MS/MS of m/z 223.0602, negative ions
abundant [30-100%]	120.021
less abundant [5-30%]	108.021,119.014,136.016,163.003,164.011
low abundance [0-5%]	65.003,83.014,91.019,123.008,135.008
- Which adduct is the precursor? [M-H]-
- Which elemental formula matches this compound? C11H12O5
- Main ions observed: 164.011 C8H4O4-; 163.003 C8H3O4-; 136.016 C7H4O3-; 135.008 C7H3O3-; 123.008 C6H3O3-; 120.021 C7H4O2-; 119.014 C7H3O2-; 108.021 C6H4O2-
- Product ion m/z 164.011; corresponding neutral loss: C3H7O
- Compound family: Organoheterocyclic compounds > Benzopyrans > 2-benzopyrans
- What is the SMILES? COc1cc(O)c2c(c1)C(O)C(C)OC2=O
- Instrument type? Orbitrap ID-X
- Energy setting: 60% (normalized)
